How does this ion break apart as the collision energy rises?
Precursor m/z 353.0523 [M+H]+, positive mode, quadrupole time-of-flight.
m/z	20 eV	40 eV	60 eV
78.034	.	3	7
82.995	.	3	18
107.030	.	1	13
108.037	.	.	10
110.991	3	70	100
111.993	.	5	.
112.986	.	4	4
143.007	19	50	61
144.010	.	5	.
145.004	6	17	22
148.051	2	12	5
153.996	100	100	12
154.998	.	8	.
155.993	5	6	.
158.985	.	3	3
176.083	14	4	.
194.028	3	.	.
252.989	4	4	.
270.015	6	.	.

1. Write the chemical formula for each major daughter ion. 153.996 C6H4NO2S+, 143.007 C7H5ClF+, 107.030 C7H4F+, 82.995 C4H3S+
2. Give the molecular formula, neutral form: C16H14ClFN2O2S
3. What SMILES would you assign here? NC(=O)c1ccc(C(=O)N(Cc2c(F)cccc2Cl)C2CC2)s1
